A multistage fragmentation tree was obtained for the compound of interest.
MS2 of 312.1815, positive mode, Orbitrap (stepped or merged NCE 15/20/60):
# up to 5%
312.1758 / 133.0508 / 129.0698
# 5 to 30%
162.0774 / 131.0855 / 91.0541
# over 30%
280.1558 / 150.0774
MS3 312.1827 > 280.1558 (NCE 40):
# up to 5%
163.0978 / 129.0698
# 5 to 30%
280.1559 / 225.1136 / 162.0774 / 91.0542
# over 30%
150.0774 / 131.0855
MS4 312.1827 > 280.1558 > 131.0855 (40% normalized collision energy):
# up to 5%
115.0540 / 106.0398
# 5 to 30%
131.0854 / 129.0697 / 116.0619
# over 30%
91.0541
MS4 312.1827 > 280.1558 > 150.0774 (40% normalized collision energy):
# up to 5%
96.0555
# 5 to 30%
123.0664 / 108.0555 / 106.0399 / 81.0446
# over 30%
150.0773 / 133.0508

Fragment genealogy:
C17H22N5O+ -(CH4O)-> C16H18N5+ -(C6H7N5)-> C10H11+
C17H22N5O+ -(CH4O)-> C16H18N5+ -(C10H10)-> C6H8N5+
Q: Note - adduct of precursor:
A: [M+H]+
Q: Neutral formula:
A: C17H21N5O
Q: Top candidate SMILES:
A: CCC(CNc1ncnc2c1ncn2C)(OC)c1ccccc1
